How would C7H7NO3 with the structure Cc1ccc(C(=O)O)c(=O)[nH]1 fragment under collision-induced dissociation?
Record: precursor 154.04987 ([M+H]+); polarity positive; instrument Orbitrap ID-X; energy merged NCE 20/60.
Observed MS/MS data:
over 30%: 53.03835; 154.04987
5 to 30%: 43.01769; 80.04918; 136.03926
up to 5%: 108.04421; 126.05485
